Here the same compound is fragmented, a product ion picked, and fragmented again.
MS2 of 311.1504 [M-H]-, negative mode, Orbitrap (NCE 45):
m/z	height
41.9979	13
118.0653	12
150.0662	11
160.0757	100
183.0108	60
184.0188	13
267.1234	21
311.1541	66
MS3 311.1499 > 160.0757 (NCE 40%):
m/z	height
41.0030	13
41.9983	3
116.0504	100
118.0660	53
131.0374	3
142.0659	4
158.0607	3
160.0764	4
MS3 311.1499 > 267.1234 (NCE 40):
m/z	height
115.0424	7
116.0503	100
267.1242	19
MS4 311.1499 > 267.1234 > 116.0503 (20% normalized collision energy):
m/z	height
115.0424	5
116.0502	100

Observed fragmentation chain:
C17H19N4O2- -(C2H4O)-> C15H15N4O- -(C7H9N3O)-> C8H6N-
Q: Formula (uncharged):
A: C17H20N4O2
Q: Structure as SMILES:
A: CC(=O)N1CCc2cc(C(=O)Nc3c(C)c(C)nn3C)ccc21
